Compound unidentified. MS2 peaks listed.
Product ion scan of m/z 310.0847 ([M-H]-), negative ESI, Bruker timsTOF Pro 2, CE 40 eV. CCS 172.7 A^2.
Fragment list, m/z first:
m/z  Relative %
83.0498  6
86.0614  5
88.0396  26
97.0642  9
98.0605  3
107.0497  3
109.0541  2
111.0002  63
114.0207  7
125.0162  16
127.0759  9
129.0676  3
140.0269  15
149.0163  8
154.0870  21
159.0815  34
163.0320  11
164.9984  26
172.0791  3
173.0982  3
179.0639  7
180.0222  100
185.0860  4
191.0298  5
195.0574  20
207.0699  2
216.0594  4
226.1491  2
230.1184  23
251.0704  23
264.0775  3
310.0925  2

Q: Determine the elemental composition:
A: C15H18ClNO4
Q: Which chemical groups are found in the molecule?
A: carboxylic acid, amide, benzene ring, aryl chloride
Q: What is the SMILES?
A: CN(CC(=O)O)C(=O)C1(c2ccc(Cl)cc2)CCOCC1
Q: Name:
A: 2-{1-[4-(4-chlorophenyl)oxan-4-yl]-N-methylformamido}acetic acid
